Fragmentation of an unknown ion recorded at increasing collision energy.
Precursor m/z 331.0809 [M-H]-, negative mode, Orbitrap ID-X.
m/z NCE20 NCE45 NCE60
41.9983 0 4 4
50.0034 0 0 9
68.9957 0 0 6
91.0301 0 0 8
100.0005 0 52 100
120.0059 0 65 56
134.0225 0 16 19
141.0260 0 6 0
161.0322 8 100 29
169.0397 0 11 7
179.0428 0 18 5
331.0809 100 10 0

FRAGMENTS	169.0397 C10H5N2O-; 161.0322 C6H4F3N2-
FORMULA	C16H11F3N4O
SMILES	Cc1nc(C(=O)Nc2cccc3ncccc23)cc(C(F)(F)F)n1
